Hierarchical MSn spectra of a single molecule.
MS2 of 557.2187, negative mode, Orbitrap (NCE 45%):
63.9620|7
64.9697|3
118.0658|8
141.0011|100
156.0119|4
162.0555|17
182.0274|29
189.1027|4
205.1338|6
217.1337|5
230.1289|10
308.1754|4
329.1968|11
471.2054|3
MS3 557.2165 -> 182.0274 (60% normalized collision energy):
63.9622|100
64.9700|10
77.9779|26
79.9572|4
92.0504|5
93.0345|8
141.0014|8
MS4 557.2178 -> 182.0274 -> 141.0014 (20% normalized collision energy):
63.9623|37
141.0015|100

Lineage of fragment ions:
C26H33N6O6S- -(C18H25N5O4)-> C8H8NO2S- -(C2H3N)-> C6H5O2S-
Q: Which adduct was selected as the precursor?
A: [M-H]-
Q: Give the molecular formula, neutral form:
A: C26H34N6O6S
Q: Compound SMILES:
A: NC(N)=NCCCCC(=O)Nc1ccc(CC(NC(=O)C2CCCN2S(=O)(=O)c2ccccc2)C(=O)O)cc1
